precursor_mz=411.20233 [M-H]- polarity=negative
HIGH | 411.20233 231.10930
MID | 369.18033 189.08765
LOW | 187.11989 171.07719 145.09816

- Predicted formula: C22H28N4O4
- Output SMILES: NC(N)=NCCCC(NC(=O)COCC(c1ccccc1)c1ccccc1)C(=O)O
- Instrument: Orbitrap ID-X
- Collision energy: NCE 20%
